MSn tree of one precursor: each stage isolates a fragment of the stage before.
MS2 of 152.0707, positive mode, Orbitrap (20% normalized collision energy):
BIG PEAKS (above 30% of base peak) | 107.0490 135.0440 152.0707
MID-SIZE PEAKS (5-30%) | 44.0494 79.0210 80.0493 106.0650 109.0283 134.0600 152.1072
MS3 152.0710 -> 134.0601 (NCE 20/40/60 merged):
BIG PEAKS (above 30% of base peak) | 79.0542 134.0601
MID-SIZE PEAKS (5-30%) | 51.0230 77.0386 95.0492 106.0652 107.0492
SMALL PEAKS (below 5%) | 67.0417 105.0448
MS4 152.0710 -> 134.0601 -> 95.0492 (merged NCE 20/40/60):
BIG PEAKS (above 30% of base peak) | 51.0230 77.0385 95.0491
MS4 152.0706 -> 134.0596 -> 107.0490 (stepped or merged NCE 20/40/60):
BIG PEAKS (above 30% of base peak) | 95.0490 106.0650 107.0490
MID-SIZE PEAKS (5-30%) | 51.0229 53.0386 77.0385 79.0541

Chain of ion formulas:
C8H10NO2+ -(H2O)-> C8H8NO+ -(C2HN)-> C6H7O+
C8H10NO2+ -(H2O)-> C8H8NO+ -(CHN)-> C7H7O+
Precursor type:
[M+H-H2O]+
Which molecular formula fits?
C8H11NO3
What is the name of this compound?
norepinephrine
What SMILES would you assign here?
OC(CN)c1ccc(O)c(O)c1
